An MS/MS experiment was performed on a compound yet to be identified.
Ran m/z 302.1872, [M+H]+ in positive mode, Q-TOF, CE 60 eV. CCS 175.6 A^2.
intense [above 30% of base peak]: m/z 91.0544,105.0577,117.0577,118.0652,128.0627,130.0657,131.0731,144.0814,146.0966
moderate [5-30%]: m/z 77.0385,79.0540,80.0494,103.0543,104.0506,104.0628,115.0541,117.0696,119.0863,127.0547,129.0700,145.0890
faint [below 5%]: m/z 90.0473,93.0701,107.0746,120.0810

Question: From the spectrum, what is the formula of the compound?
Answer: C17H23N3O2
Question: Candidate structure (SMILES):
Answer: C(=O)(c1cc(C2CC2)[nH]c1C1CC1)N1CCCNC(=O)C1C
